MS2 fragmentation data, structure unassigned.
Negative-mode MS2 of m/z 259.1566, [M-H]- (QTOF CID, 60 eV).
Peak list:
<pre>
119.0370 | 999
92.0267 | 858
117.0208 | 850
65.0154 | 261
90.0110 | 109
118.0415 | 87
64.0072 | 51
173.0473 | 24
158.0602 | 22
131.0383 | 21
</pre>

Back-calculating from [M-H]-, 259.1566 + 1.0073 yields a neutral mass of 260.1639 Da.
8 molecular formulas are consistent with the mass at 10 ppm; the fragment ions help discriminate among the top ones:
C14H20N4O +0.6 ppm, 100%
C11H21FN4O2 -3.8 ppm, 70%
C12H25N2O2P -5.7 ppm, 99%
C13H25ClN2O -6.4 ppm, 90%
With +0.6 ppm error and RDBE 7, C14H20N4O fits the fragments better than the alternatives.
Major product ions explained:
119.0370 C5H3N4-, loss of C9H16O
118.0415 C6H4N3-, loss of C8H15NO
117.0208 C5HN4-, loss of C9H18O
92.0267 C4H2N3-, loss of C10H17NO
90.0110 C4N3-, loss of C10H19NO
Substructures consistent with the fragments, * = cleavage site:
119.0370 *Nc1cnc(C#N)cn1
117.0208 *Nc1cnc(C#N)cn1
92.0267 *Nc1cnc(*)cn1
90.0110 *Nc1cnc(*)cn1
Annotation: CC(C)(C)C1OCCC1CNc1cnc(C#N)cn1, C14H20N4O
